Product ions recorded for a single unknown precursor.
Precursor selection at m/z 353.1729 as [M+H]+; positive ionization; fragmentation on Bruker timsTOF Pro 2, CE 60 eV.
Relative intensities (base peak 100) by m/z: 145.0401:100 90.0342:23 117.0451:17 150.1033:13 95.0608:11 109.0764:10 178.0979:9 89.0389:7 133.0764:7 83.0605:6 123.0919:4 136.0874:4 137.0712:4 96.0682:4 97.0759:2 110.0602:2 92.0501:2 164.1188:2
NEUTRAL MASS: 352.1648
FRAGMENTS: 150.1033 C8H12N3+, 145.0401 C8H5N2O+, 117.0451 C7H5N2+, 95.0608 C5H7N2+, 90.0342 C6H4N+
FORMULA: C18H20N6O2
RDBE: 12
GROUPS: amide, lactam, benzene ring, imidazole, pyrazole
SMILES: c1cccc2[nH]nc(C(=O)NC3CCC(=O)N(C)C3c3cncn3C)c12
